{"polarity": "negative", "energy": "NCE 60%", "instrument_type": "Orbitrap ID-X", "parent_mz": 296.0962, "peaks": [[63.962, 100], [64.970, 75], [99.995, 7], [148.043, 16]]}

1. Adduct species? [M-H]-
2. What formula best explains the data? C14H19NO4S
3. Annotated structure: C=CCC(C)NS(=O)(=O)c1cc(C(=O)O)cc(C)c1C
